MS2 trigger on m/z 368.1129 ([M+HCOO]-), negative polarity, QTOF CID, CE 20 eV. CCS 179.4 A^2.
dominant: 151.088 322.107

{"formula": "C14H18ClN5O2", "fragments": "322.107 C14H17ClN5O2-, 151.088 C8H11N2O-", "groups": "amide, pyrazole, aryl chloride", "smiles": "c1c(Cl)c(CNC(=O)C2CCCOC2c2cn[nH]c2)nn1C"}
